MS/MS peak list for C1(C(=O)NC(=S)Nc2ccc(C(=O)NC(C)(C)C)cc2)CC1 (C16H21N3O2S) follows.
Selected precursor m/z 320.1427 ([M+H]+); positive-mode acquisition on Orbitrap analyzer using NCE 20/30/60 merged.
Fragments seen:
**HIGH (>30%)** 162.0007 [C8H4NOS+]; 179.0274 [C8H7N2OS+]; 235.0903 [C12H15N2OS+]; 264.0804 [C12H14N3O2S+]
**MID (5-30%)** 44.0131 [CH2NO+]; 59.0489; 86.0598 [C4H8NO+]; 130.0859; 136.0213 [C7H6NS+]; 137.0708 [C7H9N2O+]; 196.0540 [C8H10N3OS+]; 320.1428 [C16H22N3O2S+]
**LOW (<5%)** 56.0492 [C3H6N+]; 57.0698 [C4H9+]; 69.0333 [C4H5O+]; 120.0442 [C7H6NO+]; 252.1168 [C12H18N3OS+]
